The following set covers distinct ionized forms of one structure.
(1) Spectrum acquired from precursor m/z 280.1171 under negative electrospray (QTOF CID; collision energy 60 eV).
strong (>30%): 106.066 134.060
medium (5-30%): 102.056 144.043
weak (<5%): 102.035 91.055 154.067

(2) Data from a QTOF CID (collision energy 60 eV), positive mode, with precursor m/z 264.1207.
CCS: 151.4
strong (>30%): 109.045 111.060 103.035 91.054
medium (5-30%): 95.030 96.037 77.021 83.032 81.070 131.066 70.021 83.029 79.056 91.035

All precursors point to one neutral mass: 281.1244 from 280.1171 as [M-H]-, 281.1240 from 264.1207 as [M+H-H2O]+.
Which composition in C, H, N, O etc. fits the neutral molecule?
C12H18F3NO3
Fragment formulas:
from the [M-H]- precursor, 134.060 C8H8NO-; 106.066 C7H8N-; 102.056 C4H8NO2-; 91.055 C7H7-
SMILES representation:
CC(CNC(=O)C1CCCCC1C(F)(F)F)C(=O)O
